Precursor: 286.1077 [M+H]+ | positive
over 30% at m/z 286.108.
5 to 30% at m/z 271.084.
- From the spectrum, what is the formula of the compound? C16H15NO4
- Identify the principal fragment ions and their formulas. 271.084 C15H13NO4+
- Neutral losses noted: CH3 (a methyl radical) to 271.084
- SMILES: COc1cc2c(c(OC)c1O)c(=O)c1ccccc1n2C
- Which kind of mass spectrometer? Orbitrap ID-X
- Energy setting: NCE 20
